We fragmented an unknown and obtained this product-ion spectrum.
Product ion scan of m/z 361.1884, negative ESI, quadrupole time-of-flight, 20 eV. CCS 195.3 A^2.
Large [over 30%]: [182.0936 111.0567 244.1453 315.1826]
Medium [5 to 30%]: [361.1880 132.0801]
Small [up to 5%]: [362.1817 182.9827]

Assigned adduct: [M+HCOO]-. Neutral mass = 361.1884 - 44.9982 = 316.1902 Da.
Formula: C17H24N4O2, +0.9 ppm, RDBE 8 (one of 20 candidates at 10 ppm).
Can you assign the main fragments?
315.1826 C17H23N4O2-, loss of formic acid from the adduct (CH2O2)
244.1453 C14H18N3O-, loss of C4H7NO3
182.0936 C8H12N3O2-, loss of C10H13NO2
132.0801 C9H10N-, loss of C9H15N3O4
111.0567 C5H7N2O-, loss of C13H18N2O3
Candidate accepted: CCNC(=O)N1CCC(NC(=O)NC2CC2c2ccccc2)C1, C17H24N4O2.
